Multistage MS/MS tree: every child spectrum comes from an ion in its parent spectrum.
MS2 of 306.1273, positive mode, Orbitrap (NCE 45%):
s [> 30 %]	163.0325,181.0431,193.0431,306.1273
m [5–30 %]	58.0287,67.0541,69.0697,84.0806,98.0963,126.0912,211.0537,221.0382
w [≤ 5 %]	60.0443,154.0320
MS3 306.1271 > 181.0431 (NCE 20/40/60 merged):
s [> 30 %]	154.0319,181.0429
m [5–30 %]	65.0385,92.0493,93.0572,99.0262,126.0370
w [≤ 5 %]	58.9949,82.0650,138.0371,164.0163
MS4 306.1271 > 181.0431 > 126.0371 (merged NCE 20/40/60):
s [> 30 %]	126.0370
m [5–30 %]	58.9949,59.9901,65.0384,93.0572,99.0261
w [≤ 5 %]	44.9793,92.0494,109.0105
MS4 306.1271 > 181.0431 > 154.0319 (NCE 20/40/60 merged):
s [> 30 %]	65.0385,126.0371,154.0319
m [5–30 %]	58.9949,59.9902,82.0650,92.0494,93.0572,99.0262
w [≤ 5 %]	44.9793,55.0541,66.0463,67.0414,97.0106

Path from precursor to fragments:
C15H20N3O2S+ -(C7H11NO)-> C8H9N2OS+ -(C2HNO)-> C6H8NS+
C15H20N3O2S+ -(C7H11NO)-> C8H9N2OS+ -(CHN)-> C7H8NOS+
{"adduct": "[M+H]+", "formula": "C15H19N3O2S", "smiles": "Cc1sc2ncn(CC(=O)NC3CCCC3)c(=O)c2c1C"}
